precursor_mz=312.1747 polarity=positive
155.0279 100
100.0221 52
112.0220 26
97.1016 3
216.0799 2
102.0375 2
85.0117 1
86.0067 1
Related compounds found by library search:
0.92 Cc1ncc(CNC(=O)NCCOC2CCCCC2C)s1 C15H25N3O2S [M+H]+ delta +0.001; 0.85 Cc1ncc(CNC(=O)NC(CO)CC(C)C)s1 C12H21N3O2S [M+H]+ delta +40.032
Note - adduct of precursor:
[M+H]+
Which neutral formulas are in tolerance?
C15H25N3O2S (+2.2 ppm), C12H23F2N3O4 (+5.7 ppm), C11H25N3O7 (-5.9 ppm), C10H23F2N7S (-9.5 ppm); 24 CHNOPSFCl formulas within 10 ppm
What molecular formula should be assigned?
C15H25N3O2S
What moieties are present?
urea; thiazole
Structure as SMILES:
Cc1ncsc1CNC(=O)NCCOC1CCCCC1C
Substance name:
3-[(4-methyl-1,3-thiazol-5-yl)methyl]-1-{2-[(2-methylcyclohexyl)oxy]ethyl}urea
Instrument:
Bruker timsTOF Pro 2
CE:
40 eV
CCS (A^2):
176.7
